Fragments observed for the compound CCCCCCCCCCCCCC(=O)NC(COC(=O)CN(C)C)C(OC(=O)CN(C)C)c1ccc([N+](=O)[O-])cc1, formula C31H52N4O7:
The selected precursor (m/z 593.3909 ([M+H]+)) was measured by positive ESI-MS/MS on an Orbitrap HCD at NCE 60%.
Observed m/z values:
strong (>30%): 58.065 104.070 131.049 132.057
medium (5-30%): 78.046 104.062 106.041 131.073 136.040 177.066
weak (<5%): 57.070 91.054 92.062 103.054 120.057 130.065 149.060 150.055 161.047 178.050
